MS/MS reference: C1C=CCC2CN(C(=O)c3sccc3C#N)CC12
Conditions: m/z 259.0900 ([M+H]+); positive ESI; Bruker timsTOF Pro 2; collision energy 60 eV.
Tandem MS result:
64.0183;10
77.0387;13
79.0542;6
91.0542;7
107.9905;16
135.9857;100
